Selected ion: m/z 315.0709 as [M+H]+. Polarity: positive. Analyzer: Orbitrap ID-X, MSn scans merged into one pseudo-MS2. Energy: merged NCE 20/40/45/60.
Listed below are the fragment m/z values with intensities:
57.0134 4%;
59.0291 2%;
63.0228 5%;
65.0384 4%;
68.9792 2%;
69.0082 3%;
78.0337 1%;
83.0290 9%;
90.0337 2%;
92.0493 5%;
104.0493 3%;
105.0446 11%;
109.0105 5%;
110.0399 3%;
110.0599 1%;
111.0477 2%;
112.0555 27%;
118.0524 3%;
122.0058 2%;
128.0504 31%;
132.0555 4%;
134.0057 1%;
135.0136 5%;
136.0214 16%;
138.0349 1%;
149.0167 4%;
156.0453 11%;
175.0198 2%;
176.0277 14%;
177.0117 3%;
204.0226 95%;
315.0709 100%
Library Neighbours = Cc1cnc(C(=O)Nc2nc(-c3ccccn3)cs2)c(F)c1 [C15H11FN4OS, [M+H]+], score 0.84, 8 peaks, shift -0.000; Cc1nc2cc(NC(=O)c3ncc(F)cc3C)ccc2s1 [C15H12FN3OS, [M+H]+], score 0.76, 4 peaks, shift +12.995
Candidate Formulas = C15H11FN4OS (-0.4 ppm), C16H17Cl2FO (-1.4 ppm), C14H15FO5S (+3.8 ppm), C12H12F2N4O2S (-4.1 ppm), C12H17F3O2S2 (+4.5 ppm); 38 CHNOPSFCl formulas within 5 ppm
Formula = C15H11FN4OS
Fragments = 204.0226 C9H6N3OS+; 176.0277 C8H6N3S+; 112.0555 C6H7FN+
Rdbe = 12
Groups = amide, pyridine, thiazole, aryl fluoride
Smiles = Cc1cc(C(=O)Nc2nc(-c3cccnc3)cs2)ncc1F
